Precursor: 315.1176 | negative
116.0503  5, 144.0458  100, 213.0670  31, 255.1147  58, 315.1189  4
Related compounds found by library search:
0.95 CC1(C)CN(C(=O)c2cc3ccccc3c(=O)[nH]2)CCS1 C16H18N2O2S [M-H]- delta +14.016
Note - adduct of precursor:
[M-H]-
MONOISOTOPIC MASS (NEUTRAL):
316.1245
Which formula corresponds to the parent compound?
C17H20N2O2S
Can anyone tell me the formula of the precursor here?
C17H19N2O2S-
Note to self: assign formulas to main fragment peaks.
255.1147 C15H15N2O2-, 213.0670 C12H9N2O2-, 144.0458 C9H6NO-, 116.0503 C8H6N-
How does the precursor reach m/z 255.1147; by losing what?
C2H4S
What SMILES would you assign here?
CC(C)C1CN(C(=O)c2cc3ccccc3c(=O)[nH]2)CCS1
Which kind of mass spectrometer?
Bruker timsTOF Pro 2
Energy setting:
stepped 20/40/60 eV
Collision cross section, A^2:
174.5
